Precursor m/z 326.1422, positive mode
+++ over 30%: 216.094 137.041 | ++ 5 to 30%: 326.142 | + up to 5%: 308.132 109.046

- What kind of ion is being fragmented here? [M+H]+
- Possible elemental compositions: C19H20ClN3 (+1.1 ppm), C13H24FNO5S (-3.1 ppm), C11H24ClN5O2S (+3.1 ppm), C17H16FN5O (+3.2 ppm), C11H21ClFN5O3 (+9.9 ppm); 38 CHNOPSFCl formulas within 10 ppm
- Suggest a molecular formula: C17H16FN5O
- Assign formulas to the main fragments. 308.132 C17H15FN5+; 216.094 C12H11FN3+; 137.041 C8H6FO+; 109.046 C7H6F+
- Name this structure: 3-fluoro-5-methyl-N-[3-methyl-1-(6-methylpyridazin-3-yl)-1H-pyrazol-5-yl]benzamide
- Deduced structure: Cc1cc(F)cc(C(=O)Nc2cc(C)nn2-c2ccc(C)nn2)c1
- Instrument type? Bruker timsTOF Pro 2
- Which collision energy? 20 eV
- Collision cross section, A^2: 179.7
